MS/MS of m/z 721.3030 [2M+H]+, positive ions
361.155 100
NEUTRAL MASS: 360.1474
FORMULA: C22H20N2O3
FRAGMENTS: 361.155 C22H21N2O3+
INSTRUMENT: Bruker timsTOF Pro 2
COLLISION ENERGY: 40 eV
CCS: 263.3
